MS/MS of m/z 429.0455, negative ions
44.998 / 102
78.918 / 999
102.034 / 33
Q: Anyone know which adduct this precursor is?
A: [M+HCOO]-
Q: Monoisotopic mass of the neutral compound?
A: 384.0473
Q: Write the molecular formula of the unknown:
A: C19H17BrN2O2
Q: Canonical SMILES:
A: O=C(Nc1cc2c3c(c1)CCC(=O)N3CCC2)c1ccccc1Br
Q: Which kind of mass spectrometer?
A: Orbitrap ID-X
Q: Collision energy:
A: NCE 60
